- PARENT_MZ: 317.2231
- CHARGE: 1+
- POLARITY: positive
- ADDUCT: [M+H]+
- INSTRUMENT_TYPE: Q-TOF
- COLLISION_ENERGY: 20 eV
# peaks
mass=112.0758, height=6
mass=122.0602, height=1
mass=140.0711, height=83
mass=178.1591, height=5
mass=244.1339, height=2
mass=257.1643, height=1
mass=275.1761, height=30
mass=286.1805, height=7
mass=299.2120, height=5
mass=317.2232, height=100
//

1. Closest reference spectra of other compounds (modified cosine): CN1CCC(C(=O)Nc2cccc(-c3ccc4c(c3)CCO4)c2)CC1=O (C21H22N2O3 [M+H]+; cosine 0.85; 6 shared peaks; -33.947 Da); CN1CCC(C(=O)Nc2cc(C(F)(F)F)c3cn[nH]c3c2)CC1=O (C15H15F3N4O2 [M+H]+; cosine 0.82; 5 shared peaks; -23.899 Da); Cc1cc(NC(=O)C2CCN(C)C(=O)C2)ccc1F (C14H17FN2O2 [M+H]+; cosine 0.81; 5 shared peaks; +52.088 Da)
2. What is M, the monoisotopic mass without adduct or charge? 316.2151
3. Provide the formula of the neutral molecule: C19H28N2O2
4. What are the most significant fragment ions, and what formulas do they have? 286.1805 C18H24NO2+; 275.1761 C16H23N2O2+; 178.1591 C12H20N+; 140.0711 C7H10NO2+; 112.0758 C6H10NO+
5. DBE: 7
6. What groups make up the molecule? amide, lactam, benzene ring
7. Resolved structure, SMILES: CC(C)c1cccc(C(C)C)c1NC(=O)C1CCN(C)C(=O)C1
